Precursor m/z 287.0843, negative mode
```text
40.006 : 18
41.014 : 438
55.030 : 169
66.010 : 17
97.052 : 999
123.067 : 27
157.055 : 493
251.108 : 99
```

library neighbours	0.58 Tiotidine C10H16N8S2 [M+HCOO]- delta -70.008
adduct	[M+Cl]-
candidate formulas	C17H16O2 (-0.5 ppm), C7H14F2N6O2 (+1.1 ppm), C10H16N6S (-3.2 ppm); 10 CHNOPSFCl formulas within 5 ppm
formula	C10H16N6S
fragments	157.055 C5H9N4S-; 97.052 C3H5N4-; 41.014 CHN2-
smiles	CN=C(NC#N)NCCSCc1nc[nH]c1C
name	cimetidine
instrument	Orbitrap ID-X, MSn scans merged into one pseudo-MS2
collision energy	NCE 15/20/40/60 merged
